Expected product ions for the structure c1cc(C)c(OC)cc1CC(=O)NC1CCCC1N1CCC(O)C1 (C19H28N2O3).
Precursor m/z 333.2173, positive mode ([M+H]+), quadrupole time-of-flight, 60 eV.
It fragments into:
pic 67.0543 / 9 [C5H7+]
pic 77.0385 / 7 [C6H5+]
pic 79.0543 / 7 [C6H7+]
pic 84.0807 / 31 [C5H10N+]
pic 91.0545 / 7 [C7H7+]
pic 92.0613 / 4 [C7H8+]
pic 103.0546 / 9 [C8H7+]
pic 105.0702 / 15 [C8H9+]
pic 120.0574 / 12 [C8H8O+]
pic 135.0809 / 100 [C9H11O+]
pic 154.1231 / 3 [C9H16NO+]
Collision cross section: 187.5
